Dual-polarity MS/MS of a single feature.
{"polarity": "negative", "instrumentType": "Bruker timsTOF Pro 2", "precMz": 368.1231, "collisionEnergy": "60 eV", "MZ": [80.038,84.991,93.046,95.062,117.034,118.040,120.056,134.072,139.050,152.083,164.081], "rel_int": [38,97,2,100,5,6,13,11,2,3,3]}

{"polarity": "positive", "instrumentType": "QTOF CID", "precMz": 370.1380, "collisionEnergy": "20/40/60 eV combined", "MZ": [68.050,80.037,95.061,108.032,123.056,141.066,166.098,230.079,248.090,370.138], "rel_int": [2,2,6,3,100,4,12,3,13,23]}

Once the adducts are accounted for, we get 369.1304 from 368.1231 as [M-H]-; 369.1307 from 370.1380 as [M+H]+.
Question: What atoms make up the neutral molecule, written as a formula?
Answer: C17H18F3N3O3
Question: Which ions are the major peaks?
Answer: from the [M+H]+ precursor, 248.090 C11H13F3NO2+, 230.079 C11H11F3NO+, 166.098 C8H12N3O+, 123.056 C6H7N2O+, 108.032 C5H4N2O+
Question: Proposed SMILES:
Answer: CCc1nc[nH]c1C(=O)N1CCOC(c2cccc(OC(F)(F)F)c2)C1
